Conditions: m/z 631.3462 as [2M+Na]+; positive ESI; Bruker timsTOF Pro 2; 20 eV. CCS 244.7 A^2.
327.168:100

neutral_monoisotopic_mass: 304.1787. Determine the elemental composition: C17H24N2O3. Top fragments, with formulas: 327.168 C17H24N2NaO3+. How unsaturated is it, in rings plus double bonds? 7.
